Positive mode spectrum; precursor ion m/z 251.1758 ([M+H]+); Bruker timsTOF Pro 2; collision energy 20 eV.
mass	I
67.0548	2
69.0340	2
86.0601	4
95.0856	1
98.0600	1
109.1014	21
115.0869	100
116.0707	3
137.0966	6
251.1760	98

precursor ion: C14H23N2O2+
formula: C14H22N2O2
rdbe: 5
groups: amide
smiles: C(=O)(CC1CC2CCC1C2)N1CC(C)(C(N)=O)C1
name: 1-(2-{bicyclo[2.2.1]heptan-2-yl}acetyl)-3-methylazetidine-3-carboxamide
